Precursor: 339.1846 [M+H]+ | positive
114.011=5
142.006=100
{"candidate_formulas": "C14H28FN2O4P (+0.7 ppm), C18H27ClN2O2 (+3.6 ppm), C10H24FN8O2P (+8.7 ppm), C11H23F5N4O2 (+9.5 ppm); 36 CHNOPSFCl formulas within 10 ppm", "formula": "C18H27ClN2O2", "precursor_ion": "C18H28ClN2O2+", "rdbe": "6", "groups": "amide, alcohol, piperidine, aryl chloride", "smiles": "CC1CCC(O)C(C2CCCCN2C(=O)c2cc(Cl)cn2C)C1", "instrument": "Bruker timsTOF Pro 2", "collision_energy": "40 eV", "ccs": "179.6"}
